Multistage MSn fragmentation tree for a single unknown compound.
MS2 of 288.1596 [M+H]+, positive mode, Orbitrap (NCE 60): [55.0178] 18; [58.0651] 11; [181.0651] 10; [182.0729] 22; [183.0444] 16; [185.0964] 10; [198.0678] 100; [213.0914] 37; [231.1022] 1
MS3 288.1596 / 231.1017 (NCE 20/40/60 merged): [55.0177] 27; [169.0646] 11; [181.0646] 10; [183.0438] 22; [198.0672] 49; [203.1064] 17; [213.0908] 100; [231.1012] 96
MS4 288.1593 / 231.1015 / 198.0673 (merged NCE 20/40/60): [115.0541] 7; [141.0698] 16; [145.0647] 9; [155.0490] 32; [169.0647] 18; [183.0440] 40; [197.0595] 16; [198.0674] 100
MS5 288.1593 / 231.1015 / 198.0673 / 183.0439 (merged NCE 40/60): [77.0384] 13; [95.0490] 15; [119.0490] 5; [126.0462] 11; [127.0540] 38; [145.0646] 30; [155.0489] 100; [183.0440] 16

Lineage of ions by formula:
C17H22NO3+, minus C3H7N gives C14H15O3+, minus CH5O gives C13H10O2+, minus CH3 gives C12H7O2+
Q: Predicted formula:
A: C17H21NO3
Q: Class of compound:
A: Alkaloids and derivatives > Amaryllidaceae alkaloids > Galanthamine-type amaryllidaceae alkaloids
Q: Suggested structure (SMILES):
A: COc1ccc2c3c1OC1CC(O)C=CC31CCN(C)C2
Q: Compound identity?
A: galanthamine
Q: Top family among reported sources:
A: Amaryllidaceae
